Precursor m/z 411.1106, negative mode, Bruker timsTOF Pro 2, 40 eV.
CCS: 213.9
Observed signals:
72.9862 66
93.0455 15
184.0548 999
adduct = [M-H]-
neutral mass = 412.1181
formula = C18H19F3N4O2S
precursor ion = C18H18F3N4O2S-
fragments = 184.0548 C7H10N3OS-
rdbe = 10
smiles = O=C(Nc1nnc(C2CCOCC2)s1)NC1(c2ccc(C(F)(F)F)cc2)CC1
